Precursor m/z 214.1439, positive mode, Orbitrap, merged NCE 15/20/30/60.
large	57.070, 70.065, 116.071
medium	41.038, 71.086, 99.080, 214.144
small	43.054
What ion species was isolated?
[M+H]+
Exact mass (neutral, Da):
213.1365
What's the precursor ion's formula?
C11H20NO3+
m/z 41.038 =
C3H5+
Identify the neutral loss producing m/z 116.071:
C6H10O
Identify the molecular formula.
C11H19NO3
Q: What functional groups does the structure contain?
carboxylic acid; amide; pyrrolidine
Assigned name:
1-(3,3-dimethylbutanoyl)pyrrolidine-2-carboxylic acid
Please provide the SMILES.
CC(C)(C)CC(=O)N1CCCC1C(=O)O
